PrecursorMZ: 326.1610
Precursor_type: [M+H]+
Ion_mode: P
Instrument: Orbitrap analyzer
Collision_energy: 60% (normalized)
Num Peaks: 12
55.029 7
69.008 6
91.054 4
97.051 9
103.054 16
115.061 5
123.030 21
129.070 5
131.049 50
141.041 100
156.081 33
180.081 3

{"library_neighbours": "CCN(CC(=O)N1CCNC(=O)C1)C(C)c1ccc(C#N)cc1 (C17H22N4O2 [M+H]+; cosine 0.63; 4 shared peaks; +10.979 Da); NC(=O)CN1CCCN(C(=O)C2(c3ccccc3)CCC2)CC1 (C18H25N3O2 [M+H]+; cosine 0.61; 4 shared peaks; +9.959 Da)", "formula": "C17H19N5O2", "precursor_ion": "C17H20N5O2+", "diagnostic_ions": "91.054 = benzyl/tropylium", "rdbe": "11", "smiles": "COCc1nc(NC(=O)CC(c2ccccc2)n2cccc2)n[nH]1", "name": "N-(3-(methoxymethyl)-1H-1,2,4-triazol-5-yl)-3-phenyl-3-(1H-pyrrol-1-yl)propanamide"}
